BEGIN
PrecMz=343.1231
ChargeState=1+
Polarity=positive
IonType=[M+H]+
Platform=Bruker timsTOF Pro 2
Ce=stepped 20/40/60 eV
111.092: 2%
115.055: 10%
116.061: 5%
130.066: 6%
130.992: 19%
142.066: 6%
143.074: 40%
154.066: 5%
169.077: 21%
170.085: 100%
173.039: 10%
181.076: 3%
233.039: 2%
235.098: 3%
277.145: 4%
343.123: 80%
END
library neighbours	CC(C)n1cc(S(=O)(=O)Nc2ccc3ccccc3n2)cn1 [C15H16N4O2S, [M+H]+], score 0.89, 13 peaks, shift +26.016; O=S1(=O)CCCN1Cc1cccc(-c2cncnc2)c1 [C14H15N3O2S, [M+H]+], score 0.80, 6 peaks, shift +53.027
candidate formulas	C17H24ClO3P (+1.9 ppm), C17H18N4O2S (+2.3 ppm), C14H14N8O3 (-9.0 ppm); 79 CHNOPSFCl formulas within 10 ppm
formula	C17H18N4O2S
rdbe	11
smiles	CC(C)n1cc(S(=O)(=O)Nc2ccc(-c3ccccc3)cn2)cn1
